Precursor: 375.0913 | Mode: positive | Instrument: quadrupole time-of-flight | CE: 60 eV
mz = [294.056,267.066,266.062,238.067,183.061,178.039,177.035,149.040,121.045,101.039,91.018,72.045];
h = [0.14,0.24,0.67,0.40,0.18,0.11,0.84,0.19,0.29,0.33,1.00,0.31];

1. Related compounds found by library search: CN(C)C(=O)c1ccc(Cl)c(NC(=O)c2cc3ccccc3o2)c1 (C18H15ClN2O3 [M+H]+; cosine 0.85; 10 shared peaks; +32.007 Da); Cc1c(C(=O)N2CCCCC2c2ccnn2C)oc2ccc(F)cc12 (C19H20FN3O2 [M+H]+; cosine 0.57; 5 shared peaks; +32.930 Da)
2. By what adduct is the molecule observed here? [M+H]+
3. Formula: C19H16ClFN2O3
4. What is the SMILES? Cc1c(C(=O)Nc2cc(C(=O)N(C)C)ccc2Cl)oc2c(F)cccc12
